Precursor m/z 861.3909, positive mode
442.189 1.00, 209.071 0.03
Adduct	[2M+Na]+
Formula	C20H29N5O3S
Smiles	Cc1cc(NC(=O)CN(C)Cc2ccccc2N(C)C)n(C2CCS(=O)(=O)C2)n1
Instrument	Bruker timsTOF Pro 2
Collision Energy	20 eV
Ccs	287.9
